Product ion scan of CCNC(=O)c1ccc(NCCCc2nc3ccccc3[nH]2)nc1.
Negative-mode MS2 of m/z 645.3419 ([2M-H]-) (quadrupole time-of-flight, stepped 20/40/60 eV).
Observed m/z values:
strong (>30%): 322.168 [C18H20N5O-]
medium (5-30%): 164.081 [C8H10N3O-]
weak (<5%): 93.046 [C5H5N2-]
CCS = 244.6
